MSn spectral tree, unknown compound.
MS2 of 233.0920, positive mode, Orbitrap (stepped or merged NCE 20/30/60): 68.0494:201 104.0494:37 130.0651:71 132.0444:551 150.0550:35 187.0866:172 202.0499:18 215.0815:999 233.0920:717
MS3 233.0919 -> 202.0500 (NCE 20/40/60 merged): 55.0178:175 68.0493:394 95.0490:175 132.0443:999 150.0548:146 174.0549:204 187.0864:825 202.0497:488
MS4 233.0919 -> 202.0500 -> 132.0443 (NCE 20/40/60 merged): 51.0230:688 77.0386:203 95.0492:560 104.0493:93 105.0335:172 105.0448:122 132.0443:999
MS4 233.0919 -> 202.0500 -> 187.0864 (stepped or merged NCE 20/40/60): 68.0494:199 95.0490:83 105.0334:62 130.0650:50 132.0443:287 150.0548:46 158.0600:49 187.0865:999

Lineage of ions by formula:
C12H13N2O3+ -(CH5N)-> C11H8NO3+
Adduct	[M+H]+
Formula	C12H12N2O3
Smiles	Cn1c(CCC(=O)O)nc2ccccc2c1=O
